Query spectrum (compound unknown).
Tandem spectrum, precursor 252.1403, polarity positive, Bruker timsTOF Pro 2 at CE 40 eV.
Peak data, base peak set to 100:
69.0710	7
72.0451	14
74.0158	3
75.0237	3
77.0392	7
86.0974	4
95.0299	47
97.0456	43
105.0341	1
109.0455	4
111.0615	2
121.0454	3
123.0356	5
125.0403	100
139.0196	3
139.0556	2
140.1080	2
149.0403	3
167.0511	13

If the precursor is [M+H]+, then M = 252.1403 - 1.0073 = 251.1330 Da.
For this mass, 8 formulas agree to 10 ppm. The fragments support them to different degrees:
C7H18FN7S +0.7 ppm, 67%
C11H19F2NO3 -1.1 ppm, 97%
C14H18FNO2 +3.5 ppm, 98%
Of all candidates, C14H18FNO2 explains the product ions best (+3.5 ppm, RDBE 6).
Proposed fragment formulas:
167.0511 C9H8FO2+, loss of C5H11N
125.0403 C7H6FO+, loss of C7H13NO
97.0456 C6H6F+, loss of C8H13NO2
95.0299 C6H4F+, loss of C8H15NO2
72.0451 C3H6NO+, loss of C11H13FO
Substructures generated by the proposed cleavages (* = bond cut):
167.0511 *C(=O)CCOc1ccc(F)cc1
125.0403 *COc1ccc(F)cc1
97.0456 *c1ccc(F)cc1
95.0299 *c1ccc(F)cc1
The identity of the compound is O(CCC(=O)NC1CCCC1)c1ccc(F)cc1, formula C14H18FNO2.
